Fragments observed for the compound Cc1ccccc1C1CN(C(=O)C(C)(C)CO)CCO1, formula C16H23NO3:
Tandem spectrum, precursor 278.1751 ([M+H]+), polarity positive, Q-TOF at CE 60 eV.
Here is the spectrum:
73.0656 7
77.0393 14
79.0543 8
91.0549 100
103.0548 16
105.0704 45
106.0777 9
115.0546 96
116.0623 47
117.0577 21
117.0706 43
118.0653 30
119.0730 15
128.0625 40
129.0701 9
130.0657 58
131.0861 12
132.0817 27
133.0881 18
144.0820 31
CCS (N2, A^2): 167.2
